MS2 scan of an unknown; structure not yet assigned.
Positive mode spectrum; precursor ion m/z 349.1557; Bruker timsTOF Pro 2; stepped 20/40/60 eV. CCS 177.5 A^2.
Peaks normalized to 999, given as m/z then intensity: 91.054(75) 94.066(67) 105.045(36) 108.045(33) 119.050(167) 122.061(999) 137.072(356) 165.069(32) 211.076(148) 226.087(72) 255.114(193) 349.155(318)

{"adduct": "[M+H]+", "formula": "C21H20N2O3", "smiles": "c1ccccc1OCc1ccccc1C(=O)NCc1ccc(OC)nc1", "name": "N-[(6-methoxypyridin-3-yl)methyl]-2-(phenoxymethyl)benzamide"}
